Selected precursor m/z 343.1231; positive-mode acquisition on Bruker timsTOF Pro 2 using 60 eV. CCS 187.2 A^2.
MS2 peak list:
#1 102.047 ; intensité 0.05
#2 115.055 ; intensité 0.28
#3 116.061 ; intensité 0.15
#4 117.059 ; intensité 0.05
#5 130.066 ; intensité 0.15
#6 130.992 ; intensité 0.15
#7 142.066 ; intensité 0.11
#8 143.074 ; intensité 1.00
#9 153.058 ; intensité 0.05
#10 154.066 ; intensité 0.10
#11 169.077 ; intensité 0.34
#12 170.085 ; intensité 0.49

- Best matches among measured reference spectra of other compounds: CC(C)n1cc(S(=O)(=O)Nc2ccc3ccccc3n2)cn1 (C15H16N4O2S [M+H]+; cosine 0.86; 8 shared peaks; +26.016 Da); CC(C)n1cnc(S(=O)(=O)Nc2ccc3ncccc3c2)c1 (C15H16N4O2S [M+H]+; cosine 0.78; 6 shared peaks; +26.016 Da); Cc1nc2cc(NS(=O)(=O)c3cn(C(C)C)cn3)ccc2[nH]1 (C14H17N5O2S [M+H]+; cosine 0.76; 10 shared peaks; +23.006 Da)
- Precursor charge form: [M+H]+
- neutral_monoisotopic_mass: 342.1150
- Predicted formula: C17H18N4O2S
- SMILES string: CC(C)n1cc(S(=O)(=O)Nc2ccc(-c3ccccc3)cn2)cn1
